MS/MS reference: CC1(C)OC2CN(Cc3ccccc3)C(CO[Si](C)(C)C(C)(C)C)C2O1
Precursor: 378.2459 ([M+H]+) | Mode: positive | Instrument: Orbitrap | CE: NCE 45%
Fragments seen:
peak,MZ,Relative intensity,assignment
1,320.2043,3,C18H30NO2Si+
2,264.1781,3,C15H26NOSi+
3,246.1490,11,C15H20NO2+
4,188.1068,8,C12H14NO+
5,107.0518,6,
6,91.0538,100,C7H7+
